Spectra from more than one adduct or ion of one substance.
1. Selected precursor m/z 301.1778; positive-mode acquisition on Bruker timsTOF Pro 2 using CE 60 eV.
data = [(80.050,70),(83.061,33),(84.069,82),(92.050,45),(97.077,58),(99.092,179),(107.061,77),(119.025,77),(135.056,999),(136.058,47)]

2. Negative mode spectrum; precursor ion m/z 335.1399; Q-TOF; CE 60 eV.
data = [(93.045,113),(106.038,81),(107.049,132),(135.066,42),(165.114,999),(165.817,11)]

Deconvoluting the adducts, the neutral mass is 300.1705 from 301.1778 as [M+H]+, 300.1705 from 335.1399 as [M+Cl]-.
Formula:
C15H20N6O
Give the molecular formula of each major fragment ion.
from the [M+Cl]- precursor, 165.114 C8H13N4-, 135.066 C6H7N4-, 93.045 C5H5N2-
Please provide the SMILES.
Cc1cncc(NC(=O)N2CCN(C)C(c3ncc[nH]3)C2)c1
